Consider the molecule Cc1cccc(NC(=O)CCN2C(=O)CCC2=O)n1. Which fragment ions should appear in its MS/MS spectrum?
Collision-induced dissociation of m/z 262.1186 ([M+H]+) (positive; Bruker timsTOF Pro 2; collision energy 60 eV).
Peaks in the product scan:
BEGIN PEAKS
65.039 [8]
84.045 [4] "C4H6NO+"
92.050 [100] "C6H6N+"
100.040 [3] "C4H6NO2+"
109.077 [48] "C6H9N2+"
121.077 [3] "C7H9N2+"
END PEAKS
